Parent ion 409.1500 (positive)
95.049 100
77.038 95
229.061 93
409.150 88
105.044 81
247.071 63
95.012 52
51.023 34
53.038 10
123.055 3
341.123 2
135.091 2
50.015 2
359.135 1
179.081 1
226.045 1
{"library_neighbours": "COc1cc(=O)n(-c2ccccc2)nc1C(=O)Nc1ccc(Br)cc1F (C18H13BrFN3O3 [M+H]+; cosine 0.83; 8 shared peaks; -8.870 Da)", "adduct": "[M+H]+", "candidate_formulas": "C21H20N4O5 (-1.6 ppm), C16H28F4O3S2 (+2.8 ppm), C11H30Cl2N8S2 (+3.8 ppm), C25H20N4S (+4.5 ppm), C17H29Cl2F3O3 (-4.6 ppm); 87 CHNOPSFCl formulas within 5 ppm", "formula": "C21H20N4O5", "diagnostic_ions": "77.038 = phenyl", "smiles": "COc1cc(=O)n(-c2ccccc2)nc1C(=O)N1CCN(C(=O)c2ccco2)CC1", "instrument": "Orbitrap ID-X, MSn scans merged into one pseudo-MS2", "collision_energy": "NCE 20/30/40/60 merged"}
